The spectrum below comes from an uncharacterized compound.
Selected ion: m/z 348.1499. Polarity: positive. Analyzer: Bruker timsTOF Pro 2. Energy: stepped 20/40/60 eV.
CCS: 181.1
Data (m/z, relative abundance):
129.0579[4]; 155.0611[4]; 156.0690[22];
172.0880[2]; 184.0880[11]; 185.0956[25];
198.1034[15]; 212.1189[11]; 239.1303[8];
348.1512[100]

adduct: [M+H]+
formula: C16H21N5O2S
smiles: CN(C)S(=O)(=O)N1CCN(c2ccnc(-c3ccccc3)n2)CC1
name: N,N-dimethyl-4-(2-phenylpyrimidin-4-yl)piperazine-1-sulfonamide
